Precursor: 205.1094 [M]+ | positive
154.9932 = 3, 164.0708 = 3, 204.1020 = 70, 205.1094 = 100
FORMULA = C12H15NO2
FRAGMENTS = 204.1020 C12H14NO2+; 164.0708 C9H10NO2+
RDBE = 6
SMILES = O=C(O)c1ccc(N2CCCCC2)cc1
INSTRUMENT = Orbitrap ID-X
COLLISION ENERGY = NCE 20%
